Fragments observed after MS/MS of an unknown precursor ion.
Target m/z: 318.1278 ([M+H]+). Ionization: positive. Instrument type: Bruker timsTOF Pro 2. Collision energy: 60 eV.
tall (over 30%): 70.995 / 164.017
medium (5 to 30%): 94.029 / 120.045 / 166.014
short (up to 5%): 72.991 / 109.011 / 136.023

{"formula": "C16H19N3O2S", "smiles": "O=C(NC1CC1)C1CCCN1Cc1cnc(-c2ccco2)s1"}
